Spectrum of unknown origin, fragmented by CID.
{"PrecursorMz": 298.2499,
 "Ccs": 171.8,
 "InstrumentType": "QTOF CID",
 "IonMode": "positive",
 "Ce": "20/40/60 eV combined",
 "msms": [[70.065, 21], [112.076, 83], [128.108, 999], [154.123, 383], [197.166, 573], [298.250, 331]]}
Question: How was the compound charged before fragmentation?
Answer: [M+H]+
Question: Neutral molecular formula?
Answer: C16H31N3O2
Question: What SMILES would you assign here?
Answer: CCCN1CCN(CCN2CCOCC2C)C(C)(C)C1=O
Question: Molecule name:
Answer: 3,3-dimethyl-4-[2-(3-methylmorpholin-4-yl)ethyl]-1-propylpiperazin-2-one
